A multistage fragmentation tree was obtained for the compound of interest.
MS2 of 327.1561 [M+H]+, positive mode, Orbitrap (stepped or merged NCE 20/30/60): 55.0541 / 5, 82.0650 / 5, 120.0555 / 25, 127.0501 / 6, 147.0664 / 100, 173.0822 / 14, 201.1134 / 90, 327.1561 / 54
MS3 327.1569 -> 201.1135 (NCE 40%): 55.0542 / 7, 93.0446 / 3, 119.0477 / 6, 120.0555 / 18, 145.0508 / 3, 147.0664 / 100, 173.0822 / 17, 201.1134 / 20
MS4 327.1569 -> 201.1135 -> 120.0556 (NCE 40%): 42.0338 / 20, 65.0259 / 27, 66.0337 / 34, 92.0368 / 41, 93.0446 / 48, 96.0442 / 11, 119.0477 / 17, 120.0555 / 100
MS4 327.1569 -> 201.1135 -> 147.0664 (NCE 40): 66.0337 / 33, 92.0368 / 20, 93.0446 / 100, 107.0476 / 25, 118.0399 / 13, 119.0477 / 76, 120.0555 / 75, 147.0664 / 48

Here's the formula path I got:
C16H19N6O2+ -(C5H6N2O2)-> C11H13N4+ -(C5H7N)-> C6H6N3+
C16H19N6O2+ -(C5H6N2O2)-> C11H13N4+ -(C4H6)-> C7H7N4+
1. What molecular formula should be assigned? C16H18N6O2
2. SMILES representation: COc1cnc(OC2CCN(c3ccc4nccn4n3)CC2)nc1
